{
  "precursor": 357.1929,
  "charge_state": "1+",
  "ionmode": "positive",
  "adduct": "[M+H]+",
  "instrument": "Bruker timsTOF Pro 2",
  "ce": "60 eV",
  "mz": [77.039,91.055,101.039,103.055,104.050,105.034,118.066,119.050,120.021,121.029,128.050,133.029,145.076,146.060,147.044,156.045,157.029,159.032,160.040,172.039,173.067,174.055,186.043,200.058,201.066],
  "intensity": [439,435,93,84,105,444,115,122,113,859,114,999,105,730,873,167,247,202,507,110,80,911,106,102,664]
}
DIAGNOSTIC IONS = 105.034 = benzoyl, 77.039 = phenyl
FORMULA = C19H24N4O3
RDBE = 10
SMILES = Cn1cc(Oc2ccccc2C(=O)NCC2CN(C3CC3)CCO2)cn1
NAME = N-[(4-cyclopropylmorpholin-2-yl)methyl]-2-[(1-methyl-1H-pyrazol-4-yl)oxy]benzamide
